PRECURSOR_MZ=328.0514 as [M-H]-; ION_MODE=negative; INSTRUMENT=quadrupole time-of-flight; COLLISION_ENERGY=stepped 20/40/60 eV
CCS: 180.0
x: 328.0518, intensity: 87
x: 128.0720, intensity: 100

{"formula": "C15H17Cl2NO3", "precursor_ion": "C15H16Cl2NO3-", "fragments": "128.0720 C6H10NO2-", "rdbe": "7", "smiles": "O=C(O)C1CCN(C(=O)CCc2ccc(Cl)cc2Cl)CC1"}
